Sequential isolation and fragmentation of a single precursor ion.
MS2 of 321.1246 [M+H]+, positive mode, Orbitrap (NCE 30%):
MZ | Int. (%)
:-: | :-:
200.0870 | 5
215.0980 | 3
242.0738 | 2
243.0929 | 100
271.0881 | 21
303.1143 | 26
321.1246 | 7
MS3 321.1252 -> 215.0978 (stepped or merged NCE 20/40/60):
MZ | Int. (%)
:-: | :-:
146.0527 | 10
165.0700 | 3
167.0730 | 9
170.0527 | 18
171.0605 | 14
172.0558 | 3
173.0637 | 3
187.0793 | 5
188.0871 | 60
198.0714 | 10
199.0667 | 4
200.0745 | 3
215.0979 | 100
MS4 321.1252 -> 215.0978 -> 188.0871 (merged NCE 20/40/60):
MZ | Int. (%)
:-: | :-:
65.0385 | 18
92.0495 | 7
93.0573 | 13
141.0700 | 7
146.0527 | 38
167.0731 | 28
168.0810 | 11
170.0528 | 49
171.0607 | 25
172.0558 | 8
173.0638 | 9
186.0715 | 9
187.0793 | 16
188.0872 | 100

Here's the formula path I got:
C16H18FN2O4+ -(C3H6O4)-> C13H12FN2+ -(CHN)-> C12H11FN+
formula: C16H17FN2O4
class: Benzene and substituted derivatives / Halobenzenes
smiles: COC(=O)C1C(c2cccc(F)c2)c2c([nH][nH]c2=O)CC1(C)O
